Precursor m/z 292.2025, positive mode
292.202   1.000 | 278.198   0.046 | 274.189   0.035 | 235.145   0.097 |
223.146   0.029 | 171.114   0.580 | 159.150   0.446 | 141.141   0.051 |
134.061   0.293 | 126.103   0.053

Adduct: [M+H]+
Formula: C16H25N3O2
Rdbe: 6
Smiles: CCC(O)CN1CCN(C(=O)Cc2ccc(C)nc2)CC1
Instrument: Bruker timsTOF Pro 2
Collision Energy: 20 eV
Ccs: 169.8
